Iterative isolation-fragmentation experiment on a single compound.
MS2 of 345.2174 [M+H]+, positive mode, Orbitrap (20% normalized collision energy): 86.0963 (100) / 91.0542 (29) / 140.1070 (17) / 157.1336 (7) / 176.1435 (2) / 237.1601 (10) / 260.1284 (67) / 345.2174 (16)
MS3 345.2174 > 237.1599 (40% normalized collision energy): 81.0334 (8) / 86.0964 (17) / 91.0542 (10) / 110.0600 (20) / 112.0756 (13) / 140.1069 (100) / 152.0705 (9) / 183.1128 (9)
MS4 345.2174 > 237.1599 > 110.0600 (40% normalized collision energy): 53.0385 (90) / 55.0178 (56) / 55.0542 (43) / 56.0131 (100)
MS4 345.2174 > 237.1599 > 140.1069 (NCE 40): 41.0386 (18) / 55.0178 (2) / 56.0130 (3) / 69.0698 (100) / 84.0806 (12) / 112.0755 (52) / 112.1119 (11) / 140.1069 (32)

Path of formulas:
C20H29N2O3+ -(C7H8O)-> C13H21N2O2+ -(C7H13NO)-> C6H8NO+
C20H29N2O3+ -(C7H8O)-> C13H21N2O2+ -(C5H7NO)-> C8H14NO+
Formula: C20H28N2O3
Smiles: O=C(NCCC(=O)N1CCCCC1)C1CC(OCc2ccccc2)C1
